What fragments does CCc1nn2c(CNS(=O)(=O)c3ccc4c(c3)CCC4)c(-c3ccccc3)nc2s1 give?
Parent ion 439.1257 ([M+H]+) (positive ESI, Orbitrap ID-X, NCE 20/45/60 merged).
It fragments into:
intense: m/z 187.0324 230.0748 [C12H12N3S+] 242.0747 [C13H12N3S+] 439.1256 [C22H23N4O2S2+]
moderate: m/z 117.0572 145.0760 146.0599 202.0434 [C10H8N3S+]
faint: m/z 135.0803 175.0325 181.0319 [C9H9O2S+] 203.0511
